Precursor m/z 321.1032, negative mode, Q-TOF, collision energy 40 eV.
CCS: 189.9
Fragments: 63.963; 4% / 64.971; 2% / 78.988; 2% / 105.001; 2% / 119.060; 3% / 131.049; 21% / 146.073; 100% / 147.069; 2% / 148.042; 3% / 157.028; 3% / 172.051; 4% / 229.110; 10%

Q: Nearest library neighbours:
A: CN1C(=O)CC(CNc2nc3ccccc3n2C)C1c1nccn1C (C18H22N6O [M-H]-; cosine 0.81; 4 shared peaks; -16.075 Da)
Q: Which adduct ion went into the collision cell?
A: [M-H]-
Q: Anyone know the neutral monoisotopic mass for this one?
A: 322.1100
Q: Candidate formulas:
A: C12H12F2N8O (+0.8 ppm), C14H18N4O3S (+1.6 ppm), C11H16F2N4O5 (+5.0 ppm), C7H21ClFN6O3P (+6.0 ppm); 62 CHNOPSFCl formulas within 10 ppm
Q: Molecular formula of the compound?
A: C14H18N4O3S
Q: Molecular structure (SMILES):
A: CC1CN(C(=O)c2c[nH]cc2-c2cnn(C)c2)CCS1(=O)=O
